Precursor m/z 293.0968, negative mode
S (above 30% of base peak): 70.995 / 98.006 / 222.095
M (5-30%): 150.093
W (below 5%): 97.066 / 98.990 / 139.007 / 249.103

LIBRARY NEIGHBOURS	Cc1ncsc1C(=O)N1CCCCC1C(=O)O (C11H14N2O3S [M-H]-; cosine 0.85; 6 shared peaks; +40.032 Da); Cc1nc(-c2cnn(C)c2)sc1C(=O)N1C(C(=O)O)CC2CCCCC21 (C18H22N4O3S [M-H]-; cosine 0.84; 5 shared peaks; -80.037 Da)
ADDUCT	[M-H]-
FORMULA	C14H18N2O3S
PRECURSOR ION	C14H17N2O3S-
FRAGMENTS	222.095 C12H16NOS-, 150.093 C9H12NO-, 98.006 C4H4NS-
SMILES	Cc1ncsc1C(=O)N1C(C(=O)O)CC2CCCCC21
INSTRUMENT	Bruker timsTOF Pro 2
COLLISION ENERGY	40 eV
CCS	179.2
